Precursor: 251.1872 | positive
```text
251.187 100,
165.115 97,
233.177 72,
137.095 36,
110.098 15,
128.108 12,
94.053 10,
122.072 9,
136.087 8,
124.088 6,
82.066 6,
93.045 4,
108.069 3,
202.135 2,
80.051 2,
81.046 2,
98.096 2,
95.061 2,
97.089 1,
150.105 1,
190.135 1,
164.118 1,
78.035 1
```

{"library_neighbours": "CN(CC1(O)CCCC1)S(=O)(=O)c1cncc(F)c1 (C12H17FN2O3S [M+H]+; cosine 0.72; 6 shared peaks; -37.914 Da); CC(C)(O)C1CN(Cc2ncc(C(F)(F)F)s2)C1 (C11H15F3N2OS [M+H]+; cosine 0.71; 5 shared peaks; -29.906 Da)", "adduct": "[M+H]+", "formula": "C13H22N4O", "smiles": "CN(C)c1nccc(CN2CCC(C)(O)CC2)n1", "instrument": "Bruker timsTOF Pro 2", "collision_energy": "20/40/60 eV combined", "ccs": "158.4"}
